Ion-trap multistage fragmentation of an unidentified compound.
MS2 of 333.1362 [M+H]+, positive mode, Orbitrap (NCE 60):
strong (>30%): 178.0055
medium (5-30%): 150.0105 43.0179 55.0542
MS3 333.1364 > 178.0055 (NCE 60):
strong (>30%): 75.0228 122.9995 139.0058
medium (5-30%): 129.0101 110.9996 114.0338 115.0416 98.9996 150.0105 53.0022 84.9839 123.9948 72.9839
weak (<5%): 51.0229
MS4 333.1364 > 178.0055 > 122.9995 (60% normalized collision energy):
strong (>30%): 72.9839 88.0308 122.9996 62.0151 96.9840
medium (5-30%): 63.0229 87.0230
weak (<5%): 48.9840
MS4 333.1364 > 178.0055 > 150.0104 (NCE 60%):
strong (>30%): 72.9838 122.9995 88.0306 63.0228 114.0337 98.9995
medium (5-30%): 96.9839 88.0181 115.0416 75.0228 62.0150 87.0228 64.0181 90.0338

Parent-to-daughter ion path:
C18H22ClN2O2+ -(C9H17NO)-> C9H5ClNO+ -(C2HNO)-> C7H4Cl+
C18H22ClN2O2+ -(C9H17NO)-> C9H5ClNO+ -(CO)-> C8H5ClN+
- Which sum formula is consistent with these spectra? C18H21ClN2O2
- Name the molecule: 1-{[3-(2-chlorophenyl)-5-methyl-4-isoxazolyl]carbonyl}-2,6-dimethylpiperidine
- SMILES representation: Cc1onc(-c2ccccc2Cl)c1C(=O)N1C(C)CCCC1C
